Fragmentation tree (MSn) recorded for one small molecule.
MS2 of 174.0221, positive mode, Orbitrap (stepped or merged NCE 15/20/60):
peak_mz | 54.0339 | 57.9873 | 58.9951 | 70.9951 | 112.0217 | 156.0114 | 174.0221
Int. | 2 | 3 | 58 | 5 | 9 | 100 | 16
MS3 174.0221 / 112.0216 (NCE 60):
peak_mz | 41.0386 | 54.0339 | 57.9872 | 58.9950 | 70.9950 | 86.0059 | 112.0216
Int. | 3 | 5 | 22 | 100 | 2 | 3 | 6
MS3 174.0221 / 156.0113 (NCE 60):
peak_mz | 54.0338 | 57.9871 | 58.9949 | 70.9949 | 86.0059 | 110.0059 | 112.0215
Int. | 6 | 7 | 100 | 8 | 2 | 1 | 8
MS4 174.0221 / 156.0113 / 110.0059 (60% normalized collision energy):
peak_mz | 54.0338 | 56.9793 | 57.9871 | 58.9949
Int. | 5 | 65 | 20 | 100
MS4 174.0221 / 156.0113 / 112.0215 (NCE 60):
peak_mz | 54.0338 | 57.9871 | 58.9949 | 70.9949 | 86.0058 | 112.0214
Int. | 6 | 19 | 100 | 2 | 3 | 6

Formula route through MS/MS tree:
C6H8NO3S+, minus CH2O3 gives C5H6NS+
C6H8NO3S+, minus H2O gives C6H6NO2S+, minus CH2O2 gives C5H4NS+
C6H8NO3S+, minus H2O gives C6H6NO2S+, minus CO2 gives C5H6NS+
ADDUCT: [M+H]+
FORMULA: C6H7NO3S
SMILES: CC(O)c1ncc(C(=O)O)s1
